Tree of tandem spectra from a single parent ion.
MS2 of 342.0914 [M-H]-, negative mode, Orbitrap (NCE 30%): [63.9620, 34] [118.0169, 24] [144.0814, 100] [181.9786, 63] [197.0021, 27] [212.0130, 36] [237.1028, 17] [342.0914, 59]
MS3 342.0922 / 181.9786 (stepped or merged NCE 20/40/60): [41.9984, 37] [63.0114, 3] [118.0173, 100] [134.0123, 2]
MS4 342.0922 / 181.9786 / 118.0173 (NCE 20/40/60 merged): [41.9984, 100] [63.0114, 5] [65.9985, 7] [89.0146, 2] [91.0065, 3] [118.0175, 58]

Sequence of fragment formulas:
C17H16N3O3S-, minus C11H14N gives C6H2N2O3S-, minus O2S gives C6H2N2O-
{"formula": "C17H17N3O3S", "smiles": "Cc1ccc2c(c1)CCC2NS(=O)(=O)c1cnc2onc(C)c2c1"}
